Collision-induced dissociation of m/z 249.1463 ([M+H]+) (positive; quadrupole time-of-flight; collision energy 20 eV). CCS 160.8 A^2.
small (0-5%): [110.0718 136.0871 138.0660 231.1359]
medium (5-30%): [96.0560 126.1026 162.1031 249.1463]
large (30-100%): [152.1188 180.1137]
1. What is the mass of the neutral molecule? 248.1386
2. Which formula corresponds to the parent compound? C11H16N6O
3. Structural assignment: C(C)(C(=O)Nc1cc(C(C)C)n[nH]1)n1cncn1
